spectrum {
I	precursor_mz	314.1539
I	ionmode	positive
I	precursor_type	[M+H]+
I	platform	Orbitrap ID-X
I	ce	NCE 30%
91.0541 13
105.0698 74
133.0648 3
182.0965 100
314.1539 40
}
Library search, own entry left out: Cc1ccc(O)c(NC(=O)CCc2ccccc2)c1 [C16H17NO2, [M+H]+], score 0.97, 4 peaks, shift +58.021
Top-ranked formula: C22H19NO
Predicted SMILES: O=C(CCc1ccccc1)Nc1ccc2c(c1)Cc1ccccc1-2
